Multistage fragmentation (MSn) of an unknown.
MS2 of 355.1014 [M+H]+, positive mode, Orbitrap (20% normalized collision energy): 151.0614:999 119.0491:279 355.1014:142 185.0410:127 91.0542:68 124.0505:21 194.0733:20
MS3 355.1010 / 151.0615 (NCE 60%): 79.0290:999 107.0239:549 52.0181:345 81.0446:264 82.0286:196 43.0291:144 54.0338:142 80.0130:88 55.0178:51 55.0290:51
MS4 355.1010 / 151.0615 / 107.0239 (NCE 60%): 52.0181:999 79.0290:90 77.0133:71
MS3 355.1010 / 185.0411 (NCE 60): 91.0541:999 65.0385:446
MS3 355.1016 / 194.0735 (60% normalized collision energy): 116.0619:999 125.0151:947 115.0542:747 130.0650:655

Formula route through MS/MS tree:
C15H14F3N4O3+, minus C9H7F3O2 gives C6H7N4O+, minus CH4N2 gives C5H3N2O+
C15H14F3N4O3+, minus C6H7FN4O gives C9H7F2O2+
Question: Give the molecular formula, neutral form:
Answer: C15H13F3N4O3
Question: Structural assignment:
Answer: Cc1noc2ncnc(NC(CO)c3ccccc3OC(F)(F)F)c12
